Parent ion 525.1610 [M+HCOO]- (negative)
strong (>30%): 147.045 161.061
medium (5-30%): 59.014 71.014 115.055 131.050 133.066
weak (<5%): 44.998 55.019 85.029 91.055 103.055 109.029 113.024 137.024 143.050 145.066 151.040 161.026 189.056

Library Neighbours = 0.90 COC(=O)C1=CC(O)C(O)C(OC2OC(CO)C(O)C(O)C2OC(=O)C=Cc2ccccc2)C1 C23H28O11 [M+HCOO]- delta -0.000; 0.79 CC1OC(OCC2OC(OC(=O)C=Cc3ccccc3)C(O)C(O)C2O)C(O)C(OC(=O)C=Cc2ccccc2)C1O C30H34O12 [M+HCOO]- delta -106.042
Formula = C23H28O11
Fragments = 161.061 C10H9O2-; 147.045 C9H7O2-; 133.066 C9H9O-; 131.050 C9H7O-; 59.014 C2H3O2-
Class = Fatty Acyls / Fatty acyl glycosides
Smiles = COC(=O)C1=CC(O)C(O)C(OC2OC(COC(=O)C=Cc3ccccc3)C(O)C(O)C2O)C1
Instrument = Orbitrap ID-X
Collision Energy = NCE 60
